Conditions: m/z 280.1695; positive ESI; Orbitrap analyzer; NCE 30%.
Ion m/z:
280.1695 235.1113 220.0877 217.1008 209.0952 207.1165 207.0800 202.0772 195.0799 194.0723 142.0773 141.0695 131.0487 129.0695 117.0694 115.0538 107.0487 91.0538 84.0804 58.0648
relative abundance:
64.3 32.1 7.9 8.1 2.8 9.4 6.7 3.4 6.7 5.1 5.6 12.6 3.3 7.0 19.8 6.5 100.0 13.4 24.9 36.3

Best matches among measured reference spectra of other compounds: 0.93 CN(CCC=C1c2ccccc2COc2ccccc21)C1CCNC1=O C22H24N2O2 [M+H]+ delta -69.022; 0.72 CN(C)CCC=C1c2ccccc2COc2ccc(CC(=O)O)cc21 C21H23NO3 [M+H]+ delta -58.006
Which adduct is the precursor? [M+H]+
Empirical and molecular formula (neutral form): C19H21NO
Losses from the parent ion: C2H7N (dimethylamine or ethylamine) to 235.1113
Compound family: Organoheterocyclic compounds > Benzoxepines > Dibenzoxepines
2D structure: CN(C)CCC=C1c2ccccc2COc2ccccc21
Name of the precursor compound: doxepin
